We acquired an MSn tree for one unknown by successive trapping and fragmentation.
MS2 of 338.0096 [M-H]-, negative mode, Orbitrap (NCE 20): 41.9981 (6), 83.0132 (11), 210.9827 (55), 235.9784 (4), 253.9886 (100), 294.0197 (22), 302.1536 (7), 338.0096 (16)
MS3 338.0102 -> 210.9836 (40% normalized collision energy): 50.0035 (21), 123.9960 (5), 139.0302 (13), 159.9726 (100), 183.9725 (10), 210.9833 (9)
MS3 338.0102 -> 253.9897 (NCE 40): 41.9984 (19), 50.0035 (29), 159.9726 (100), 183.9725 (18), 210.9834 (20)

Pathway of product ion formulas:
C14H10Cl2N3O3- -(C5H5NO3)-> C9H5Cl2N2-
C14H10Cl2N3O3- -(C4H4O2)-> C10H6Cl2N3O-
formula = C14H11Cl2N3O3
smiles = c1(Cl)cc(-n2cnc(C(=O)NC3COC(=O)C3)c2)ccc1Cl
